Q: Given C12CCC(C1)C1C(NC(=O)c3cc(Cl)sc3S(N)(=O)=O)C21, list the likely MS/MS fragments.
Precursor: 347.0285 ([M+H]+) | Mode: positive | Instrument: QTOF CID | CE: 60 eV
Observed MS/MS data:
mass/charge	rel. int.	annotation
223.9232	15	C5H3ClNO3S2+
160.9459	7
147.9613	11
144.9516	9	C5H2ClOS+
131.9669	16	C4H3ClNS+
129.9514	6	C4HClNS+
124.1122	18	C8H14N+
111.9849	11
107.0860	21	C8H11+
105.0701	7	C8H9+
104.9562	73
95.9905	7
91.0544	27	C7H7+
87.9951	55
79.0543	100	C6H7+
77.0387	34	C6H5+
68.9794	7
